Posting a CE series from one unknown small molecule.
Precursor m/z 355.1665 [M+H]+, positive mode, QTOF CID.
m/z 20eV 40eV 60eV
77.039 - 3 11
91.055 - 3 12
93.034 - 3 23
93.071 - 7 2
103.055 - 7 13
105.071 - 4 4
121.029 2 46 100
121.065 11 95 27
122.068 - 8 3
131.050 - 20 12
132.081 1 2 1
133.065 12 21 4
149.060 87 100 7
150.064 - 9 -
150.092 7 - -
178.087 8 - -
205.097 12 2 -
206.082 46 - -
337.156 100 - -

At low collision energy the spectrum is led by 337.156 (C20H21N2O3+); at high energy, 121.029 (C7H5O2+) takes over.
1. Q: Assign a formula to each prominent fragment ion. 337.156 C20H21N2O3+; 206.082 C11H12NO3+; 205.097 C11H13N2O2+; 149.060 C9H9O2+; 133.065 C9H9O+; 131.050 C9H7O+; 121.065 C8H9O+; 121.029 C7H5O2+
2. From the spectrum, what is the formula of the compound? C20H22N2O4
3. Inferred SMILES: CCOc1ccccc1C(=O)NCC(=O)NC1c2ccccc2CC1O
